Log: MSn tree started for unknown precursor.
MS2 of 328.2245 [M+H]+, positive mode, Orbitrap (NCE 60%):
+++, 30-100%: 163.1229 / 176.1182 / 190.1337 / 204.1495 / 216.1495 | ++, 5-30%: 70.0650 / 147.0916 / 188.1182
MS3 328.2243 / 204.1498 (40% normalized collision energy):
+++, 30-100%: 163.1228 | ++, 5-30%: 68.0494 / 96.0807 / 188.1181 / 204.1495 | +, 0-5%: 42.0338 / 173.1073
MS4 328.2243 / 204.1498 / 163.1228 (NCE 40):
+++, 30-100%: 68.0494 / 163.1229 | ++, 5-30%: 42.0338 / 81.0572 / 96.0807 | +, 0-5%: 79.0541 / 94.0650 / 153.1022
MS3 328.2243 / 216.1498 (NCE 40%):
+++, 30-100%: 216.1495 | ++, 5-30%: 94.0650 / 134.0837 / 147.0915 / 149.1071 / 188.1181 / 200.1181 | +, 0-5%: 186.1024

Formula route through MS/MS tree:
C17H26N7+, minus C5H8N4 gives C12H18N3+, minus C2H3N gives C10H15N2+
C17H26N7+, minus C4H8N4 gives C13H18N3+
Formula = C17H25N7
Smiles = C1CN(c2nc(C3CC3)nc(C)c2C)CCN1CCn1ccnn1
